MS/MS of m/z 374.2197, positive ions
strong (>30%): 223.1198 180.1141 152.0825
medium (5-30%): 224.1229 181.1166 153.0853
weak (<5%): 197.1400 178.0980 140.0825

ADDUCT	[M+H]+
NEUTRAL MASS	373.2114
FORMULA	C19H27N5O3
SMILES	C(CCNC(=O)NCCOc1cccc(C)c1)n1nc2n(c1=O)CCCC2
INSTRUMENT	Bruker timsTOF Pro 2
COLLISION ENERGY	40 eV
CCS	195.6
